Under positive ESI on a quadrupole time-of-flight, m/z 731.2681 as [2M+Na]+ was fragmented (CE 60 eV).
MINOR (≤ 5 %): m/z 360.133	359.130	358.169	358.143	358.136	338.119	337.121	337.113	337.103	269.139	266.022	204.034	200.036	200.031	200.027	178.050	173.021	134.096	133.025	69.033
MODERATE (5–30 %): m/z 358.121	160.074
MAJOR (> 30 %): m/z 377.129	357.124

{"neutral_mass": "354.1391", "formula": "C17H20F2N2O4", "smiles": "O=C(NCc1cc2c(cc1OC(F)F)OCO2)NCC1(C2CC2)CC1", "name": "3-({[1,1'-bi(cyclopropane)]-1-yl}methyl)-1-{[6-(difluoromethoxy)-1,3-dioxaindan-5-yl]methyl}urea"}
